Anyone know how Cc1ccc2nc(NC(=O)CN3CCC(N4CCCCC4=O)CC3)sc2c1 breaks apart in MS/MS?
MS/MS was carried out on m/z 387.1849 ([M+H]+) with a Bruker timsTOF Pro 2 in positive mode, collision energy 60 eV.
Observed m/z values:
- Major, 30-100%: 152.1077 [C9H14NO+]
- Moderate, 5-30%: 82.0657 [C5H8N+], 96.0814 [C6H10N+], 124.1130 [C8H14N+], 138.0925 [C8H12NO+], 166.1236 [C10H16NO+]
- Minor, 0-5%: 98.0968 [C6H12N+], 100.0767 [C5H10NO+], 110.0975 [C7H12N+], 165.0490 [C8H9N2S+], 177.0490 [C9H9N2S+], 195.1500 [C11H19N2O+]
